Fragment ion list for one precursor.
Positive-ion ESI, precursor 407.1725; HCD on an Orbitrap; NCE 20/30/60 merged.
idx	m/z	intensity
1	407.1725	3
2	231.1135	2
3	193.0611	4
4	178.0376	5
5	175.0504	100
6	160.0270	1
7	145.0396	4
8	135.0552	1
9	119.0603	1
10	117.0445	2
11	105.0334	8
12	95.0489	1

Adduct [M+H]+ -> M = 407.1725 - 1.0073 = 406.1652 Da
Of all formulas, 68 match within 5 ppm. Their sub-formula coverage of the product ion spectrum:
C19H23FN4O5 -0.1 ppm, 100%
C15H22N10O2S +1.1 ppm, 100%
C20H27N2O5P -1.3 ppm, 100%
C21H27ClN2O4 -1.8 ppm, 100%
C22H22N4O4 +2.8 ppm, 100%
Fragment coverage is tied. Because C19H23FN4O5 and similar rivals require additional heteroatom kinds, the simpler C22H22N4O4 is chosen (+2.8 ppm; RDBE 14).
Fragment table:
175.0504 C9H7N2O2+, loss of C13H16N2O2
145.0396 C8H5N2O+, loss of C14H18N2O3
105.0334 C7H5O+, loss of C15H18N4O3; benzoyl
Answer: C22H22N4O4, COc1ccnc2[nH]cc(C(=O)C(=O)N3CCN(C(=O)c4ccccc4)CC3C)c12
